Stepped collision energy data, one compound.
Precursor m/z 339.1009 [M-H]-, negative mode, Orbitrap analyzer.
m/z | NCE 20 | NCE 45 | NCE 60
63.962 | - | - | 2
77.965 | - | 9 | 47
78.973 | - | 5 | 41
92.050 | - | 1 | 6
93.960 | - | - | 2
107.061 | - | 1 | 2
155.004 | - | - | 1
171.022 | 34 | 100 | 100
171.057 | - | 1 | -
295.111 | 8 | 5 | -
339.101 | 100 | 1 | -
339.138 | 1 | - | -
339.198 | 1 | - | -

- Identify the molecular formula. C15H20N2O5S
- 2D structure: CC1(C)CC(CCC(=O)Nc2ccc(S(N)(=O)=O)cc2)C(=O)O1
